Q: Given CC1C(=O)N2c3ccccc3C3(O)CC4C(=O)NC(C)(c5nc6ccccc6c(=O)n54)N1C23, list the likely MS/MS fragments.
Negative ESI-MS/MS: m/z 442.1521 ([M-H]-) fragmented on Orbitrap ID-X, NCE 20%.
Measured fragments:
strong (>30%): 442.150 [C24H20N5O4-] 240.077 [C13H10N3O2-]
medium (5-30%): 145.041 [C8H5N2O-]
weak (<5%): 401.122 226.062 [C12H8N3O2-] 188.083 [C10H10N3O-] 186.067 [C10H8N3O-]
